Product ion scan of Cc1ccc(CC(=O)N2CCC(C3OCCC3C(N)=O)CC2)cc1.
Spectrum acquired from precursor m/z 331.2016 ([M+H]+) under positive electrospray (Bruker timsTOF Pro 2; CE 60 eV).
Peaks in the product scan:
m/z 77.0387 ... 151 <C6H5+>; 79.0550 ... 183 <C6H7+>; 81.0702 ... 51 <C6H9+>; 82.0658 ... 21 <C5H8N+>; 91.0546 ... 98 <C7H7+>; 93.0703 ... 30 <C7H9+>; 94.0658 ... 23 <C6H8N+>; 96.0810 ... 56 <C6H10N+>; 103.0544 ... 121 <C8H7+>; 105.0701 ... 1000 <C8H9+>; 107.0857 ... 53 <C8H11+>; 108.0827 ... 26 <C7H10N+>; 109.1014 ... 28 <C8H13+>; 110.0974 ... 63 <C7H12N+>; 119.0865 ... 38 <C9H11+>; 135.0807 ... 31 <C9H11O+>; 136.1122 ... 30 <C9H14N+>; 152.1067 ... 36 <C9H14NO+>; 153.0909 ... 25 <C9H13O2+>; 182.1184 ... 65 <C10H16NO2+>
